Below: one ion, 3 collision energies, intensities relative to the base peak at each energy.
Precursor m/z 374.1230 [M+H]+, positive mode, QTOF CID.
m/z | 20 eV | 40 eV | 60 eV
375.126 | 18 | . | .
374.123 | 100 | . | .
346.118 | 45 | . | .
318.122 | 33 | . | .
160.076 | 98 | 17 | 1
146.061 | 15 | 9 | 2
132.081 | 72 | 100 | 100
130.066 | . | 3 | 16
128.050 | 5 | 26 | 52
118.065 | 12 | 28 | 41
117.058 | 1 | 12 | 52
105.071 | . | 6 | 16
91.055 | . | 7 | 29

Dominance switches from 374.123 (C18H15F3N5O+) to 132.081 (C9H10N+) across the collision energy range.
MS2 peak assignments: 160.076 C10H10NO+; 146.061 C9H8NO+; 132.081 C9H10N+; 118.065 C8H8N+
Elemental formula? C18H14F3N5O
Connectivity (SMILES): O=C(Cn1nnc(-c2cccc(C(F)(F)F)c2)n1)N1CCc2ccccc21
